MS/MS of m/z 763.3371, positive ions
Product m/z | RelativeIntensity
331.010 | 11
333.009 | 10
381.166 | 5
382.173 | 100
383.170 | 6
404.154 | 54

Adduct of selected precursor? [2M+H]+
Enter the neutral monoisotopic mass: 381.1664
So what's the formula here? C19H22F3N3O2
Which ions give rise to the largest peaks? 382.173 C19H23F3N3O2+
Which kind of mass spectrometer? Bruker timsTOF Pro 2
Which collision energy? 20 eV
CCS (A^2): 252.5
